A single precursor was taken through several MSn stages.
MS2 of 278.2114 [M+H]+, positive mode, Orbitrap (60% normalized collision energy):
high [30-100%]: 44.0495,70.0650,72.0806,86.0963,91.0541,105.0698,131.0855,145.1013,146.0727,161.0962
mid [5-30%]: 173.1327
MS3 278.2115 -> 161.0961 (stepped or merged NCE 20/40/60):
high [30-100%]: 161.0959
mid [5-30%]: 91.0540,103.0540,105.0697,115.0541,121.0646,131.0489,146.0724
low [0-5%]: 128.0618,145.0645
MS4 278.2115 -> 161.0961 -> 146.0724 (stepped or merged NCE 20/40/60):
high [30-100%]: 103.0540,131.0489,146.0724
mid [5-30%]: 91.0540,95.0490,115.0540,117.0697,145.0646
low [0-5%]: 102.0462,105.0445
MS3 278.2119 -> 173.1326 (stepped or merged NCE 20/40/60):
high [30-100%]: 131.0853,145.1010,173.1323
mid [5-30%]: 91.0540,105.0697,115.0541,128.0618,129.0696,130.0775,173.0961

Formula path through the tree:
C17H28NO2+ -(C6H15NO)-> C11H13O+ -(CH3)-> C10H10O+
C17H28NO2+ -(C4H11NO2)-> C13H17+
Question: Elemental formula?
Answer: C17H27NO2
Question: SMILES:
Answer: Cc1ccc(OCC(O)C(C)NC(C)C)c2c1CCC2
Question: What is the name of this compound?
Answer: Zenidolol
